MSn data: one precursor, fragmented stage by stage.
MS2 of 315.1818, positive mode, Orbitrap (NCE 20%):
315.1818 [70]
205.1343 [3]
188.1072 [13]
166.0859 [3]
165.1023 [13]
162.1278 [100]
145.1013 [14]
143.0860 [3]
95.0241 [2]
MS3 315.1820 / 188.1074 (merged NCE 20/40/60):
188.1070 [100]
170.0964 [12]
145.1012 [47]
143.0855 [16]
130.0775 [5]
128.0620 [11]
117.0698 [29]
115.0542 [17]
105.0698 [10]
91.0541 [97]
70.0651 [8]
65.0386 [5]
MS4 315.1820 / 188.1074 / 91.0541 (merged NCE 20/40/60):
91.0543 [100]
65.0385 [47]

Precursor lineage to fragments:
C17H23N4O2+, minus C5H9N3O gives C12H14NO+, minus C5H7NO gives C7H7+
Q: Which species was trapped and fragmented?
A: [M+H]+
Q: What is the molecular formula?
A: C17H22N4O2
Q: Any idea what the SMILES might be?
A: COc1nn(C)cc1NC(=O)N1CCC(Cc2ccccc2)C1
